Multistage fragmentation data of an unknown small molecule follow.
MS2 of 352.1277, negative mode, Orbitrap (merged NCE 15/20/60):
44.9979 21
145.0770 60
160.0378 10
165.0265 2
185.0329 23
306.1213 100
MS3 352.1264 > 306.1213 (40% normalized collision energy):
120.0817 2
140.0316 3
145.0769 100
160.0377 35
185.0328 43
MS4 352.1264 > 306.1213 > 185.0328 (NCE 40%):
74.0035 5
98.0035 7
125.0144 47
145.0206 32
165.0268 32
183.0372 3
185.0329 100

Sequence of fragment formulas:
C17H17F3N3O2- -(CH2O2)-> C16H15F3N3- -(C8H11N)-> C8H4F3N2-
1. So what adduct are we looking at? [M+HCOO]-
2. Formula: C16H16F3N3
3. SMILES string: c1(C)cc(C)cc(NC(N)=Nc2ccccc2C(F)(F)F)c1
4. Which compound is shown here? 1A-116
